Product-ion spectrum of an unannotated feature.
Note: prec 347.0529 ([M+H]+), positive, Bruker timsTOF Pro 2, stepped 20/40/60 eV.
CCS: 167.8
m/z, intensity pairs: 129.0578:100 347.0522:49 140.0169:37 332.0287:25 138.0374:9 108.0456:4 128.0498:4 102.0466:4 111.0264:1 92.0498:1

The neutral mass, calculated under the [M+H]+ assumption, is 347.0529 - 1.0073 = 346.0456 Da.
Formula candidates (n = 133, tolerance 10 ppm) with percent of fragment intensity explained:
C13H15FN2O4S2 -0.3 ppm, 86%
C11H9F3N6O2S -1.0 ppm, 86%
C14H8F2N6OS +2.3 ppm, 98%
C16H14N2O3S2 +3.0 ppm, 98%
Equal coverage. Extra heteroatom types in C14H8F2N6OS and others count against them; C16H14N2O3S2 stands (+3.0 ppm, RDBE 11).
Taking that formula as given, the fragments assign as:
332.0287 C15H12N2O3S2+, loss of a methyl radical (CH3)
140.0169 C6H6NOS+, loss of C10H9NO2S
138.0374 C7H8NS+, loss of C9H7NO3S
129.0578 C9H7N+, loss of C7H8NO3S2
128.0498 C9H6N+, loss of C7H9NO3S2
Substructure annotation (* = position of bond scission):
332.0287 *S(=O)c1ccc(NS(=O)(=O)c2ccc3ncccc3c2)cc1
140.0169 *Nc1ccc(S(*)=O)cc1
129.0578 *c1ccc2ncccc2c1
128.0498 *c1ccc2ncccc2c1
Solution: N-(4-methanesulfinylphenyl)quinoline-6-sulfonamide (C16H14N2O3S2), SMILES CS(=O)c1ccc(NS(=O)(=O)c2ccc3ncccc3c2)cc1.
